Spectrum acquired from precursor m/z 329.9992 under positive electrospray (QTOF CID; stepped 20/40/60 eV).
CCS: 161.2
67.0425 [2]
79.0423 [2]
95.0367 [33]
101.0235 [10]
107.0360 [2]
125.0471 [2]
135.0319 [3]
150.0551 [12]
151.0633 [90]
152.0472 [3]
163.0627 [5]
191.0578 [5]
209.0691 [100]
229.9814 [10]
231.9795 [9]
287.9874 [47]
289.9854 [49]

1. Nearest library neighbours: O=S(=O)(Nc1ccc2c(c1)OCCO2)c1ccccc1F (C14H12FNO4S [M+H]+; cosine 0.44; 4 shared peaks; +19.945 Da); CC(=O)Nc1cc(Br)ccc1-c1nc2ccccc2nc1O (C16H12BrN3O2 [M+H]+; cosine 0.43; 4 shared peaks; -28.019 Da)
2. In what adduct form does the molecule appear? [M+H]+
3. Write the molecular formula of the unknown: C12H12BrNO5
4. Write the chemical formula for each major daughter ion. 287.9874 C10H11BrNO4+, 229.9814 C8H9BrNO2+, 209.0691 C10H11NO4+, 151.0633 C8H9NO2+, 150.0551 C8H8NO2+
5. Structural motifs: ester, amide, benzene ring, aryl bromide
6. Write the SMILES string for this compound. CC(=O)OCC(=O)Nc1cc2c(cc1Br)OCCO2
